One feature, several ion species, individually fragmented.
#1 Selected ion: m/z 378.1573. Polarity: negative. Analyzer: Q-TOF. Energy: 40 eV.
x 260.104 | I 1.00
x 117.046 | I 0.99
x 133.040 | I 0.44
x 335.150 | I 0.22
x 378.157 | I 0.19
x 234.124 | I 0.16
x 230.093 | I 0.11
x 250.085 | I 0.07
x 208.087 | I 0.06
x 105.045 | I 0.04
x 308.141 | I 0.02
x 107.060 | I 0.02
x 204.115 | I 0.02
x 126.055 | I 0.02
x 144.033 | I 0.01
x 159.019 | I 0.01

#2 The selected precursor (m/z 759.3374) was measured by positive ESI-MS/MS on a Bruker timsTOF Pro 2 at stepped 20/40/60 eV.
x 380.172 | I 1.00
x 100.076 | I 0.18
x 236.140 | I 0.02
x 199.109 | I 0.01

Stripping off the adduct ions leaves 379.1646 from 378.1573 as [M-H]-, 379.1651 from 759.3374 as [2M+H]+.
1. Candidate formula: C20H21N5O3
2. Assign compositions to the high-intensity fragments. from the [2M+H]+ precursor, 380.172 C20H22N5O3+, 100.076 C5H10NO+
3. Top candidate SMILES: O=C(CN1CCOCC1)Nc1ccc(NC(=O)c2n[nH]c3ccccc23)cc1
